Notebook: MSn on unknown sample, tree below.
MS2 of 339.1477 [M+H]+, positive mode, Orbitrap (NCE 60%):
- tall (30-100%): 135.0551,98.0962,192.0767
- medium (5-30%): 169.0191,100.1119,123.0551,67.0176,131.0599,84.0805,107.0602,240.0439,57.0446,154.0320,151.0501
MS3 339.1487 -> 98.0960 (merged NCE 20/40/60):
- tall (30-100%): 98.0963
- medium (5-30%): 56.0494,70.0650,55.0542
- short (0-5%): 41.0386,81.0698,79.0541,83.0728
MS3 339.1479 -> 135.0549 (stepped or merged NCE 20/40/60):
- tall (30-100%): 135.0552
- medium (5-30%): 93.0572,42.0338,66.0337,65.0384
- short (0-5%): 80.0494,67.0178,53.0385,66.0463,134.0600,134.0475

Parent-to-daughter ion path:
C15H23N4O3S+ -(C9H11N3O3S)-> C6H12N+
{"formula": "C15H22N4O3S", "smiles": "C1CCN(S(=O)(=O)c2c(C)[nH]c(C)c2-c2nnc(C)o2)CC1C"}
